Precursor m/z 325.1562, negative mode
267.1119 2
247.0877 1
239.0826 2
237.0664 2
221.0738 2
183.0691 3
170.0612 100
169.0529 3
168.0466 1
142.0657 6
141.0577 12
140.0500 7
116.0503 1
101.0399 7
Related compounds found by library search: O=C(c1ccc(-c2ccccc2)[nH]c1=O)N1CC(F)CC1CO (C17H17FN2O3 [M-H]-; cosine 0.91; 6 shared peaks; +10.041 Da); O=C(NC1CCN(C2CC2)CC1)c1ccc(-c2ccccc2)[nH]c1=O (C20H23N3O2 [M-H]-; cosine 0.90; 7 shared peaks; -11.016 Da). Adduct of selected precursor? [M-H]-. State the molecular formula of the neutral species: C19H22N2O3. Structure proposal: CC(C)(O)C1CCCN1C(=O)c1ccc(-c2ccccc2)[nH]c1=O. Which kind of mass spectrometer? Bruker timsTOF Pro 2. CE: 60 eV. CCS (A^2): 183.3.
